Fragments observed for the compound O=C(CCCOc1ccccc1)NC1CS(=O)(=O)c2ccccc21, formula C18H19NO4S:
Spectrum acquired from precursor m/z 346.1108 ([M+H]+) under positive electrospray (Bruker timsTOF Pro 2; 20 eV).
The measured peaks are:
69.0334 146 C4H5O+
86.0598 93 C4H8NO+
95.0494 24 C6H7O+
107.0490 35 C7H7O+
145.0654 187 C10H9O+
163.0757 999 C10H11O2+
167.0165 226 C8H7O2S+
184.0427 83 C8H10NO2S+
252.0693 863 C12H14NO3S+
346.1106 80 C18H20NO4S+
